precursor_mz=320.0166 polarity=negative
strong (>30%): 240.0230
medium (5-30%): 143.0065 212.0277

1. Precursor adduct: [M-H]-
2. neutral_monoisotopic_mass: 321.0238
3. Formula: C12H13ClFNO4S
4. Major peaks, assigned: 240.0230 C11H8ClFNO2-, 212.0277 C10H8ClFNO-, 143.0065 C7H5ClF-
5. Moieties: amide, sulfone, alcohol, benzene ring, aryl fluoride, aryl chloride
6. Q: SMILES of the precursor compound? O=C(Cc1ccc(Cl)c(F)c1)NC1CS(=O)(=O)CC1O
7. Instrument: Bruker timsTOF Pro 2
8. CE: 20 eV
9. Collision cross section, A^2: 178.0
